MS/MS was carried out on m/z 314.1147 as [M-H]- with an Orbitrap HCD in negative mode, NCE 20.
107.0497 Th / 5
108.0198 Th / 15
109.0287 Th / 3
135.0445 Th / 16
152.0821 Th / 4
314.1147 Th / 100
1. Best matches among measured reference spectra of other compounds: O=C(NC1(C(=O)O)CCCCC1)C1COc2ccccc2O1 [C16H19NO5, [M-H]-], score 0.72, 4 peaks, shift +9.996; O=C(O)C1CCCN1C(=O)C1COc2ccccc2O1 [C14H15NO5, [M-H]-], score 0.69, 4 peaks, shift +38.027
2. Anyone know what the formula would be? C16H17N3O4
3. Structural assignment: c1c(CC(=O)Nc2cnn(C3CCOC3)c2)ccc2c1OCO2
